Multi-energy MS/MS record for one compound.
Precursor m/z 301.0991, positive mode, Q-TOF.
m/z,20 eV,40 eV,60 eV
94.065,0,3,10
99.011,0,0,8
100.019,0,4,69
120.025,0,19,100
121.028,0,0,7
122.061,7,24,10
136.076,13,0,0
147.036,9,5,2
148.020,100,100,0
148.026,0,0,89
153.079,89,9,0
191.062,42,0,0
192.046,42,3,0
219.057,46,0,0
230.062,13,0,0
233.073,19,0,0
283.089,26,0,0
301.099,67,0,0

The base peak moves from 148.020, C8H3FNO+, at the lowest energy to 120.025, C7H3FN+, at the highest.
Ion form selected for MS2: [M+H]+. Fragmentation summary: 283.089 C16H12FN2O2+, 233.073 C12H10FN2O2+, 230.062 C13H9FNO2+, 219.057 C11H8FN2O2+, 192.046 C10H7FNO2+, 191.062 C10H8FN2O+, 153.079 C8H11NO2+, 148.020 C8H3FNO+. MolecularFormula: C16H13FN2O3. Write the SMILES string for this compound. Fc1cccc(C(=O)N2CCOC(c3ccco3)C2)c1C#N.
